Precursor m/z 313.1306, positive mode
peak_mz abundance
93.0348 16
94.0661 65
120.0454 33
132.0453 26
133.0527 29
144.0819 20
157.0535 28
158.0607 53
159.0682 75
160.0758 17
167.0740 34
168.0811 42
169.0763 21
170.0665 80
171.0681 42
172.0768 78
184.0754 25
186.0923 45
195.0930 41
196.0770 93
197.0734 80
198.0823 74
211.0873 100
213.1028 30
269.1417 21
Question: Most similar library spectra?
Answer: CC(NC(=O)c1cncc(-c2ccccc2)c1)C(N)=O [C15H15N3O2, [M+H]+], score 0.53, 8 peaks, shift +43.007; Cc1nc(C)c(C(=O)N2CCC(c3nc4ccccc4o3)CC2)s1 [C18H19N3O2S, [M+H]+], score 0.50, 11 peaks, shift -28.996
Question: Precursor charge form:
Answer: [M+H]+
Question: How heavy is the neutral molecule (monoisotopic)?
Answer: 312.1222
Question: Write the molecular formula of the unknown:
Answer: C16H16N4O3
Question: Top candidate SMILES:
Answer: CCn1nnc(C)c1C=C(CC(=O)O)c1nc2ccccc2o1
Question: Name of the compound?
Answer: 3-(1,3-benzoxazol-2-yl)-4-(1-ethyl-4-methyl-1H-1,2,3-triazol-5-yl)but-3-enoic acid
Question: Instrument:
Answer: Bruker timsTOF Pro 2
Question: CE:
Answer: 40 eV
Question: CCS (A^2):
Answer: 176.2
